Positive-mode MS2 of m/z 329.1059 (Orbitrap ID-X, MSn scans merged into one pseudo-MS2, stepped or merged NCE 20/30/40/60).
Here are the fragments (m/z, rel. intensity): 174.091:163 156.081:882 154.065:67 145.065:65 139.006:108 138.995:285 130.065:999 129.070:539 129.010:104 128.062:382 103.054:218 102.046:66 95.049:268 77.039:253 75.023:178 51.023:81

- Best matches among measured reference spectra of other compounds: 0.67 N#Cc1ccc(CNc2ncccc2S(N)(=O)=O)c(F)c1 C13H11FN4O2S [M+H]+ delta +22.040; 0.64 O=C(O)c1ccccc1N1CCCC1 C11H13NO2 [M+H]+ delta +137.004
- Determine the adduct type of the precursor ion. [M+H]+
- What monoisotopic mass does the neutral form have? 328.0979
- Provide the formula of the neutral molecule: C18H17ClN2O2
- Which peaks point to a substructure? 130.065 = indolylmethyl (quinolinium); 77.039 = phenyl
- Functional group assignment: amide; alcohol; benzene ring; indole; aryl chloride
- What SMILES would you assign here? O=C(NC(CO)Cc1c[nH]c2ccccc12)c1ccc(Cl)cc1
